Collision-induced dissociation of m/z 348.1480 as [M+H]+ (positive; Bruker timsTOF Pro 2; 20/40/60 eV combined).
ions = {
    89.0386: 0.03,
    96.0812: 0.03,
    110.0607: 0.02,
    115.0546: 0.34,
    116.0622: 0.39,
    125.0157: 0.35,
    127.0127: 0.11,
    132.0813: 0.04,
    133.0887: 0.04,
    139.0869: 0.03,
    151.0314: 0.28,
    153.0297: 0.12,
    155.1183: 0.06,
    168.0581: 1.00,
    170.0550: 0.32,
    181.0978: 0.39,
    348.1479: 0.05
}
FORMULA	C18H22ClN3O2
FRAGMENTS	181.0978 C9H13N2O2+, 168.0581 C9H11ClN+, 116.0622 C9H8+
SMILES	c1ccc(Cl)cc1C1CC1NC(=O)NCCCc1c(C)noc1C
